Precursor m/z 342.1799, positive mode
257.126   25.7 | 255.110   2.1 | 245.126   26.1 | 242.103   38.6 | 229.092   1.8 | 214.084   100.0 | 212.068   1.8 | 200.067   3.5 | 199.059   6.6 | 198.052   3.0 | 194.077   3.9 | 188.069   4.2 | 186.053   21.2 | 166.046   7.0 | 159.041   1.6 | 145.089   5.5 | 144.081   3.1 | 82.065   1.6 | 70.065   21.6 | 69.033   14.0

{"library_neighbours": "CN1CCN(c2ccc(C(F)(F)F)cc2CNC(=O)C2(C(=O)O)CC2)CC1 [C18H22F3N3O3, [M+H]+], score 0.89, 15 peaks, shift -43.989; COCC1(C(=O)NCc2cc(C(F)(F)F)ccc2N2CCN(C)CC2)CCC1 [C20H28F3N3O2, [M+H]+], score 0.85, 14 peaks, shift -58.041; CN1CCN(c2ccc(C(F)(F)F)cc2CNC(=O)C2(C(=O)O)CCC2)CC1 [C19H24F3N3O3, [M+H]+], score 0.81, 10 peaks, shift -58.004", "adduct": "[M+H]+", "formula": "C17H22F3N3O", "fragments": "245.126 C12H16F3N2+, 242.103 C12H13F3N2+, 214.084 C11H11F3N+", "smiles": "CN1CCN(c2ccc(C(F)(F)F)cc2CNC(=O)C2CC2)CC1", "instrument": "Bruker timsTOF Pro 2", "collision_energy": "40 eV", "ccs": "176.2"}
